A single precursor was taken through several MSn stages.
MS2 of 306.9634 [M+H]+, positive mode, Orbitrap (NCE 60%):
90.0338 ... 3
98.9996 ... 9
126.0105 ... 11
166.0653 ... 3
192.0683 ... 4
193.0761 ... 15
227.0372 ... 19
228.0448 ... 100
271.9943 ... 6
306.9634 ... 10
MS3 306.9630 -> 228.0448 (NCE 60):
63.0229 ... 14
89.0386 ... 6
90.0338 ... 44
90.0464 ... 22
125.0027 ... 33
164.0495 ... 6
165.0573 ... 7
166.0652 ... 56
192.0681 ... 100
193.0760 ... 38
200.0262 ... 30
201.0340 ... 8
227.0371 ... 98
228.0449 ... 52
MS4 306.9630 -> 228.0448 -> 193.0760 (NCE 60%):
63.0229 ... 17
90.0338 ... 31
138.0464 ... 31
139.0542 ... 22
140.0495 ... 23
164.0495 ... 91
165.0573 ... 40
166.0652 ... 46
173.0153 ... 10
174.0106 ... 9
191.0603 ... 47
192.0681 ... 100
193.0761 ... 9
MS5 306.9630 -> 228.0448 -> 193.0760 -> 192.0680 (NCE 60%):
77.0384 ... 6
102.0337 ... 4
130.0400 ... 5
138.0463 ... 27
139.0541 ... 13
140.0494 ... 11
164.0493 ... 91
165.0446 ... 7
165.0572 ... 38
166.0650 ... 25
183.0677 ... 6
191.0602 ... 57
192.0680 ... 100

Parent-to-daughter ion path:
C13H9BrClN2+ -(Br)-> C13H9ClN2+ -(Cl)-> C13H9N2+ -(H)-> C13H8N2+
Deduce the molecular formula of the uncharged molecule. C13H8BrClN2
Give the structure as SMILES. Clc1ccc2nc(-c3cccc(Br)c3)[nH]c2c1
